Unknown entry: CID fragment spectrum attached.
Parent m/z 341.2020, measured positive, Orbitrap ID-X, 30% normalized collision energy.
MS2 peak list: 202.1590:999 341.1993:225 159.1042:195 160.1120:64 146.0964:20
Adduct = [M+H]+
Formula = C21H25FN2O
Smiles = CCCN1CCCc2cc(CCNC(=O)c3ccccc3F)ccc21
